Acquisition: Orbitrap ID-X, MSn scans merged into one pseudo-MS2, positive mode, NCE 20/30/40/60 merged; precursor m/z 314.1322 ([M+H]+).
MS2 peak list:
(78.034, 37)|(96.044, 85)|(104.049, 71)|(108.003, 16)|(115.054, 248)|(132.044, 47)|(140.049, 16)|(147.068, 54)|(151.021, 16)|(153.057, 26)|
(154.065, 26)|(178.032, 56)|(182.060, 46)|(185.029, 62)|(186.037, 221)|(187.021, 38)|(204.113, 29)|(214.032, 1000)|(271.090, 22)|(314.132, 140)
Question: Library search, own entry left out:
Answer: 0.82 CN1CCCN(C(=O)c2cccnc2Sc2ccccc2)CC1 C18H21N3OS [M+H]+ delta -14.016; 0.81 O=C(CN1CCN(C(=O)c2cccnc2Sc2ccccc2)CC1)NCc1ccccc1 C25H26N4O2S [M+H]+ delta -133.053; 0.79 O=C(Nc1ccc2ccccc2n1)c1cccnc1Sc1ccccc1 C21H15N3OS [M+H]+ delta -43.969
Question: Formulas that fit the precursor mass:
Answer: C11H18F3N3O4 (-0.1 ppm), C17H19N3OS (+0.1 ppm), C15H21FNO3P (+2.0 ppm), C14H17F2N3O3 (+3.6 ppm); 13 CHNOPSFCl formulas within 5 ppm
Question: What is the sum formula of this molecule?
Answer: C17H19N3OS
Question: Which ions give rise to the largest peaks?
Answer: 214.032 C12H8NOS+; 186.037 C11H8NS+; 185.029 C11H7NS+; 178.032 C9H8NOS+; 96.044 C5H6NO+
Question: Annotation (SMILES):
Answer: CN1CCN(C(=O)c2cccnc2Sc2ccccc2)CC1
